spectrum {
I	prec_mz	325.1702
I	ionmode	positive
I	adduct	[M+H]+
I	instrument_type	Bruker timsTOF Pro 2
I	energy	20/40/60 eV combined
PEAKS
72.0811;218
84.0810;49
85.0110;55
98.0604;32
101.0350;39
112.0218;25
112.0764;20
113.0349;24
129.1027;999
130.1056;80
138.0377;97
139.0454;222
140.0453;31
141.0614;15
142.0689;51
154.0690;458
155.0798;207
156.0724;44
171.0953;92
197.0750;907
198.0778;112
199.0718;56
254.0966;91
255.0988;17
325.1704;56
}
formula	C15H24N4O2S
rdbe	6
groups	amide, urea, pyrrolidine, thiazole
smiles	CC(C)c1nc(CCNC(=O)NCC(=O)N2CCCC2)cs1
